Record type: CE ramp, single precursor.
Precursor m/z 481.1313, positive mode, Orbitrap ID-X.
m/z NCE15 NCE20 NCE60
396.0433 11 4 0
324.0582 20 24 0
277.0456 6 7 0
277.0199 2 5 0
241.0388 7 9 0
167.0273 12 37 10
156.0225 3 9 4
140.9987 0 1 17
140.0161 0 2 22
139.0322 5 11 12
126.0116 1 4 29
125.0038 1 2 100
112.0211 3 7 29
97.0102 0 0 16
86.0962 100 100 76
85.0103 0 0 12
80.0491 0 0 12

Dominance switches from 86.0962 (C5H12N+) to 125.0038 (C4H3N3S+) across the collision energy range.
Q: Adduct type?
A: [M]+
Q: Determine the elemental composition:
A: C19H25N6O5S2+
Q: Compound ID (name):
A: cefepime
Q: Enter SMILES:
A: CON=C(C(=O)NC1C(=O)N2C(C(=O)O)=C(C[N+]3(C)CCCC3)CSC12)c1csc(N)n1
